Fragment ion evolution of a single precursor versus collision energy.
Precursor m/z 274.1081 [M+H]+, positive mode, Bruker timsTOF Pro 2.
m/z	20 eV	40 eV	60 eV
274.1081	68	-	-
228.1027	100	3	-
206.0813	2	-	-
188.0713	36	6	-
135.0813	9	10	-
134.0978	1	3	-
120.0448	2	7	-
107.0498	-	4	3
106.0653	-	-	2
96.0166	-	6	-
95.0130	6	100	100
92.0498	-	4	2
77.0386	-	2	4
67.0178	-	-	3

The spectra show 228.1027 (C14H14NO2+) as the strongest signal at low energy, with 95.0130 (C5H3O2+) taking its place at high energy.
So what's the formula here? C15H15NO4. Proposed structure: CC(C)(C(=O)O)c1ccc(NC(=O)c2ccoc2)cc1. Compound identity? 2-[4-(furan-3-amido)phenyl]-2-methylpropanoic acid.
